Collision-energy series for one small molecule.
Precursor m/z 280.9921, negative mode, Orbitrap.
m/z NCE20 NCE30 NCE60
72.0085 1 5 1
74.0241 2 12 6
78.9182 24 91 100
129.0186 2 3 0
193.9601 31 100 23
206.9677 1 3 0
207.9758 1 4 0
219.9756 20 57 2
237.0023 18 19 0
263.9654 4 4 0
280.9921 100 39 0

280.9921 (C11H10BrN2O2-) dominates at low energy and 78.9182 (Br-) at high energy.
1. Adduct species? [M-H]-
2. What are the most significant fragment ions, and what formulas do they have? 237.0023 C10H10BrN2-, 219.9756 C10H7BrN-, 193.9601 C8H5BrN-, 78.9182 Br-, 74.0241 C2H4NO2-
3. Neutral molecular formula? C11H11BrN2O2
4. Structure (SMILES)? NC(Cc1c[nH]c2cc(Br)ccc12)C(=O)O
